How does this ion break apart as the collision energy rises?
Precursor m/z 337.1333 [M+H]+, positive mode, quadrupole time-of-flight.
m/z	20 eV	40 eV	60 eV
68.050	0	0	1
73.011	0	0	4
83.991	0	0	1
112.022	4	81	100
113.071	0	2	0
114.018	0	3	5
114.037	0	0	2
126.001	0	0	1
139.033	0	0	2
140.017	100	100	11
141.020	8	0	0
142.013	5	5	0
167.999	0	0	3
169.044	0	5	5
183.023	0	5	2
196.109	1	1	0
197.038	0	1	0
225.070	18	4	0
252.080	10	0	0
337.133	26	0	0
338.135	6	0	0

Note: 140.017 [C6H6NOS+] is the top peak at low CE, replaced by 112.022 [C5H6NS+] once the energy is high.
Fragments	225.070 C10H13N2O2S+; 140.017 C6H6NOS+; 112.022 C5H6NS+
Formula	C15H20N4O3S
Smiles	CCc1ncc(C(=O)N2CCOCC2c2nnc(C(C)C)o2)s1
